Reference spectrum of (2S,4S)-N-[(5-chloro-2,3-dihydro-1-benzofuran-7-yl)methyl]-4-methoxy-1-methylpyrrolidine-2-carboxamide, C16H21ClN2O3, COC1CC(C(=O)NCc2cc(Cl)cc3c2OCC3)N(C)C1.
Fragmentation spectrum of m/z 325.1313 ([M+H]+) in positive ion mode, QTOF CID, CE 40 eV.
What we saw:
Abundant (30-100%): m/z 82.0659, 114.0920
Less abundant (5-30%): m/z 167.0266
Low abundance (0-5%): m/z 67.0427, 139.0313
CCS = 177.4
